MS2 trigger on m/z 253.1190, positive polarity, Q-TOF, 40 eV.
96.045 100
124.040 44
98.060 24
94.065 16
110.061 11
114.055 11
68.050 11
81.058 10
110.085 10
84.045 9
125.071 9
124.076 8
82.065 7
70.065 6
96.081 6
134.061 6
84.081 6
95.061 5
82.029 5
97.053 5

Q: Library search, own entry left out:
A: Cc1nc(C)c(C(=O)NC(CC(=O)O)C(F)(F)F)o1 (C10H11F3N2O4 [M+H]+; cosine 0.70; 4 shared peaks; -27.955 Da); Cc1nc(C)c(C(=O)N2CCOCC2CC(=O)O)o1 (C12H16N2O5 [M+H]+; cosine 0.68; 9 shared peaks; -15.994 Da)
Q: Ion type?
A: [M+H]+
Q: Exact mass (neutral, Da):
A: 252.1110
Q: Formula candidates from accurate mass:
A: C12H16N2O4 (+2.8 ppm), C10H21O5P (-3.7 ppm), C13H17FN2S (+8.2 ppm); 15 CHNOPSFCl formulas within 10 ppm
Q: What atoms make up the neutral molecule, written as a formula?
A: C12H16N2O4
Q: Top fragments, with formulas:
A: 124.040 C6H6NO2+; 110.061 C6H8NO+; 98.060 C5H8NO+; 96.045 C5H6NO+; 94.065 C6H8N+
Q: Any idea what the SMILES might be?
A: Cc1nc(C)c(C(=O)N(CCC(=O)O)C2CC2)o1
